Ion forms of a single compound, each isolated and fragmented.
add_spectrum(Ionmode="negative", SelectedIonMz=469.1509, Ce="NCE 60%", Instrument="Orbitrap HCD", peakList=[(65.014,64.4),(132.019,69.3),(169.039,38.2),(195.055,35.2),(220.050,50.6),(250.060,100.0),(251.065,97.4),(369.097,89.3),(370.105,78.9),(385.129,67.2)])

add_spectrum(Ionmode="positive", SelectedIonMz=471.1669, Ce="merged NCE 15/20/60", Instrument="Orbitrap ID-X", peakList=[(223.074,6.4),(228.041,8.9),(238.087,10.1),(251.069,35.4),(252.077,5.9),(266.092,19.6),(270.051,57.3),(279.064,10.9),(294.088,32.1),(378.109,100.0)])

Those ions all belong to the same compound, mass 470.1582 from 469.1509 as [M-H]-; 470.1596 from 471.1669 as [M+H]+.
FORMULA	C26H22N4O5
FRAGMENTS	from the [M+H]+ precursor, 378.109 C20H16N3O5+; 270.051 C13H8N3O4+; 251.069 C16H11O3+; 238.087 C15H12NO2+; 228.041 C11H6N3O3+
SMILES	COc1ccc(C2CC(c3c(O)cc(C)oc3=O)=Nc3c(C(=O)Nc4ccccc4)cnn32)cc1
